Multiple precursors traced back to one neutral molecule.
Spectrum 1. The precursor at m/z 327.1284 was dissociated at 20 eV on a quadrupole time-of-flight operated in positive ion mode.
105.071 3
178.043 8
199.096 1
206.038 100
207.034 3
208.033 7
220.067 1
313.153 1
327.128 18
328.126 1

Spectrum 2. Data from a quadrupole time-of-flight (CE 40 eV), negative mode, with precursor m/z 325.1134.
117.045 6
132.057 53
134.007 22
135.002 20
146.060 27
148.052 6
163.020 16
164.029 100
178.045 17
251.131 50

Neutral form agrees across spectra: 326.1211 from 327.1284 as [M+H]+; 326.1207 from 325.1134 as [M-H]-.
Based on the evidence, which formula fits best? C17H18N4OS. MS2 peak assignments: from the [M-H]- precursor, 164.029 C7H6N3S-, 146.060 C9H8NO-, 135.002 C6H3N2S-, 134.007 C7H4NS-, 132.057 C7H6N3-. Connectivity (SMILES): Cc1cccc(CNC(=O)CSc2nnc(C)c(C)c2C#N)c1.
